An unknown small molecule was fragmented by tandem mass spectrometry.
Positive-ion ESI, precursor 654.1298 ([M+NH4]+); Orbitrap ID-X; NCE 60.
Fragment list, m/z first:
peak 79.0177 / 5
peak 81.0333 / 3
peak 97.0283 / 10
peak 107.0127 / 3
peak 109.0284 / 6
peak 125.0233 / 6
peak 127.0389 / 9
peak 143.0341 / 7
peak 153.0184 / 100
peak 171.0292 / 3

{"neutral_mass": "636.0963", "formula": "C27H24O18", "np_class": "Shikimates and Phenylpropanoids / Phenolic acids (C6-C1) / Gallotannins", "groups": "ester; phenol; alcohol; benzene ring", "name": "1,3,6-Tris-o-(3,4,5-trihydroxybenzoyl)hexopyranose", "smiles": "O=C(OCC1OC(OC(=O)c2cc(O)c(O)c(O)c2)C(O)C(OC(=O)c2cc(O)c(O)c(O)c2)C1O)c1cc(O)c(O)c(O)c1"}
